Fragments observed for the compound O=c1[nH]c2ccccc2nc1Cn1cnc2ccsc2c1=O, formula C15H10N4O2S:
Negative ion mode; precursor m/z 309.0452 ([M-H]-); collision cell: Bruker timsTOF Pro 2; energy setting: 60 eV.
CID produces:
strong (>30%): 150.997 [C6H3N2OS-] 81.976
medium (5-30%): 107.992
weak (<5%): 123.002 [C5H3N2S-]
Collision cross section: 170.4
